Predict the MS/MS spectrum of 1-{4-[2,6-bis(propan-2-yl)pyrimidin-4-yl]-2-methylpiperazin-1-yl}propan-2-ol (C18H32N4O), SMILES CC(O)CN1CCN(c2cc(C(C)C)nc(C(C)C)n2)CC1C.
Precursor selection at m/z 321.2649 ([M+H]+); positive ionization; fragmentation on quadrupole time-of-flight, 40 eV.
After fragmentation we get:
BIG PEAKS [> 30 %] | 321.2655
MID-SIZE PEAKS [5–30 %] | 165.1392, 206.1656, 220.1813, 192.1501, 178.1385
SMALL PEAKS [≤ 5 %] | 246.1966, 261.2073
CCS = 189.0
